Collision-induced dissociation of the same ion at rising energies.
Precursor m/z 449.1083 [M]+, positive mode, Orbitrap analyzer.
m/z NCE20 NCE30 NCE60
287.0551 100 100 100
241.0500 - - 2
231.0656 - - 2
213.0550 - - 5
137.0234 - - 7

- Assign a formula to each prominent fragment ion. 287.0551 C15H11O6+
- Best-fit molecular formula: C21H21O11+
- What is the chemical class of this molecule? Flavonoid glycosides
- NP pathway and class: Shikimates and Phenylpropanoids / Flavonoids
- 2D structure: c1c(OC2OC(CO)C(O)C(O)C2O)c(-c2ccc(O)c(O)c2)[o+]c2cc(O)cc(O)c12
